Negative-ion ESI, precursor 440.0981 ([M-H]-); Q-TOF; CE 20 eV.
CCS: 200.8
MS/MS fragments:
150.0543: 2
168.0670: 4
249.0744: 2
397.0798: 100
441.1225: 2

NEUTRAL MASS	441.1042
FORMULA	C19H19N7O2S2
RDBE	14
SMILES	Cc1ccccc1-c1nnc(SCc2nnnn2-c2ccc(S(C)(=O)=O)cc2)n1C
